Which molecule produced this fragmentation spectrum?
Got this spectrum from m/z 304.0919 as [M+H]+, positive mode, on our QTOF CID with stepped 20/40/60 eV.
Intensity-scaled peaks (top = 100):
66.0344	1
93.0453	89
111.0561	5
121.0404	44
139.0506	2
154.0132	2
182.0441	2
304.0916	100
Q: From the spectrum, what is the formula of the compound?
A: C15H14FN3OS
Q: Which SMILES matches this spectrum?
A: N1(C(=O)c2cnc(C)cn2)CCCSc2ccc(F)cc21
Q: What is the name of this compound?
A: 7-fluoro-5-(5-methylpyrazine-2-carbonyl)-2,3,4,5-tetrahydro-1,5-benzothiazepine
